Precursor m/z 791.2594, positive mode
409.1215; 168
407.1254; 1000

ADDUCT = [2M+Na]+
FORMULA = C20H21ClN4O2
INSTRUMENT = Bruker timsTOF Pro 2
COLLISION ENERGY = 40 eV
CCS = 269.8
